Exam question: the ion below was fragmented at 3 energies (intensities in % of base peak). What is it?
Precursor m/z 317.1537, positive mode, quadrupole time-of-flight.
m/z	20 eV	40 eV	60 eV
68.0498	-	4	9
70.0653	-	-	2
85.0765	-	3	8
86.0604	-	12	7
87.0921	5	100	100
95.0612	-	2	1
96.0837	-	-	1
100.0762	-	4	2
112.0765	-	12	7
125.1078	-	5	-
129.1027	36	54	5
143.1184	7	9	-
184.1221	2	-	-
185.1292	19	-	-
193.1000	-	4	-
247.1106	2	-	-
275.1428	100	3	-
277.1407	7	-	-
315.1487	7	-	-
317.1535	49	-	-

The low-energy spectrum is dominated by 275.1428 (C12H23N2O3S+), the high-energy spectrum by 87.0921 (C4H11N2+).
ADDUCT: [M+H]+
FRAGMENTS: 275.1428 C12H23N2O3S+; 185.1292 C9H17N2O2+; 129.1027 C6H13N2O+; 112.0765 C6H10NO+; 87.0921 C4H11N2+; 86.0604 C4H8NO+
FORMULA: C14H24N2O4S
SMILES: CC(=O)N1CCN(C(=O)C(C)S(=O)(=O)C2CCCC2)CC1
NAME: 1-(4-acetylpiperazin-1-yl)-2-(cyclopentanesulfonyl)propan-1-one
